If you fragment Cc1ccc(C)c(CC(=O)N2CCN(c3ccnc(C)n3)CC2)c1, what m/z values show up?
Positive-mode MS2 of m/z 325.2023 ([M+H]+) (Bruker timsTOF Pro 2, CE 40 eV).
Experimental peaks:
70.0662 | 2
71.0614 | 4
95.0610 | 7
109.0766 | 13
110.0720 | 13
119.0861 | 46
122.0719 | 2
123.0795 | 7
136.0875 | 100
145.1019 | 10
150.1031 | 2
172.1130 | 2
179.1297 | 85
186.0921 | 15
216.1390 | 50
325.2030 | 27
Collision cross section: 180.1
